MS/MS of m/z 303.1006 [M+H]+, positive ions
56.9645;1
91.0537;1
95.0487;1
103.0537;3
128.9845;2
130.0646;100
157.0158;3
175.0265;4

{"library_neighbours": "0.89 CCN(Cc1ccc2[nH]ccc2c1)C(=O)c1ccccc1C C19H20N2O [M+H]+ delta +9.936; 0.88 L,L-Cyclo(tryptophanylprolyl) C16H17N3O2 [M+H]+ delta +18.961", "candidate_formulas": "C11H20ClFO6 (+0.3 ppm), C15H15ClN4O (-0.4 ppm), C7H17Cl2FN8 (-1.3 ppm), C12H15F5O3 (-2.7 ppm); 29 CHNOPSFCl formulas within 5 ppm", "formula": "C15H15ClN4O", "smiles": "CCn1cc(Cl)c(C(=O)NCc2cc3ccccc3[nH]2)n1", "instrument": "Orbitrap ID-X", "collision_energy": "NCE 60"}
